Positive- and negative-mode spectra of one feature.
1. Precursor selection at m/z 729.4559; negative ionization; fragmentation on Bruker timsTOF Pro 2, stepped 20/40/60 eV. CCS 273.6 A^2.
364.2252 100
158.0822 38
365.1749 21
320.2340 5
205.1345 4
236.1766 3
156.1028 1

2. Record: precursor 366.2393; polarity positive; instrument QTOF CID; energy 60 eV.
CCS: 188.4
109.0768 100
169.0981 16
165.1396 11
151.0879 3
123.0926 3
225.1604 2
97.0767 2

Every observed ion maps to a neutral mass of 365.2316 from 729.4559 as [2M-H]-, 365.2320 from 366.2393 as [M+H]+.
{"formula": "C19H31N3O4", "fragments": "from the [M+H]+ precursor, 165.1396 C10H17N2+, 151.0879 C8H11N2O+, 109.0768 C6H9N2+", "smiles": "Cc1c(CCC(=O)N(CC(=O)O)C2CCOCC2)c(C)nn1CC(C)C", "name": "2-{3-[3,5-dimethyl-1-(2-methylpropyl)-1H-pyrazol-4-yl]-N-(oxan-4-yl)propanamido}acetic acid"}
